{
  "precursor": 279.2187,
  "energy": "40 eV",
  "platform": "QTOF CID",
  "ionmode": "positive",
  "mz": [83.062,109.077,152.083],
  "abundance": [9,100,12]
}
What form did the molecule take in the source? [M+H]+
Neutral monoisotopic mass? 278.2107
Composition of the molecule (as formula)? C15H26N4O
Proposed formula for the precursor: C15H27N4O+
Deduced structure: C=CC(C)NC(=O)NC(C)c1cn(C(C)(C)C)nc1C
What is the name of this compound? 3-(but-3-en-2-yl)-1-[1-(1-tert-butyl-3-methyl-1H-pyrazol-4-yl)ethyl]urea
